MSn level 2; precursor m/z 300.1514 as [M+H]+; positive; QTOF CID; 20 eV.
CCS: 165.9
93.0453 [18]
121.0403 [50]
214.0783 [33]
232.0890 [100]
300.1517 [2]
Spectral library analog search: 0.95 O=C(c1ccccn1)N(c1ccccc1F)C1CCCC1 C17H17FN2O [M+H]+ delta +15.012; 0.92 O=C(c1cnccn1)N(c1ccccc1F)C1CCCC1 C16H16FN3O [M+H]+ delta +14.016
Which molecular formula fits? C17H18FN3O
What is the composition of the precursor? C17H19FN3O+
Annotate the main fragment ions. 232.0890 C12H11FN3O+; 214.0783 C12H9FN3+; 121.0403 C6H5N2O+
Identify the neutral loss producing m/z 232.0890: C5H8
Write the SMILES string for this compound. Cc1cnc(C(=O)N(c2ccccc2F)C2CCCC2)cn1
